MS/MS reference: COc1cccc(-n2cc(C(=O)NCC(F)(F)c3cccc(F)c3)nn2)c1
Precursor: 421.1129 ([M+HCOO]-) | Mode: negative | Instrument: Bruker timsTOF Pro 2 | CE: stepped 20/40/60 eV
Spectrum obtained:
375.1087; 100 | 347.1012; 24 | 327.0958; 31 | 198.0520; 2 | 188.0588; 7 | 178.0471; 13 | 174.0666; 7 | 161.0475; 3 | 154.0470; 15 | 146.0607; 49 | 131.0371; 33.
Collision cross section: 190.6
